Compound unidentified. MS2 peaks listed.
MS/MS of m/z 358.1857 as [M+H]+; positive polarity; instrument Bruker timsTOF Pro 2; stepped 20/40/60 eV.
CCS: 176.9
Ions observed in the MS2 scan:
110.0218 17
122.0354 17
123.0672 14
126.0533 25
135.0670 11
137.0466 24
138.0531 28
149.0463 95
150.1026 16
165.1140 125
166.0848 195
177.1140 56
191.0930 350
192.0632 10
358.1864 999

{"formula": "C16H22F3N5O", "smiles": "C(=O)(Nc1cncnc1N1CCCC1)C1CCCN(CC(F)(F)F)C1"}
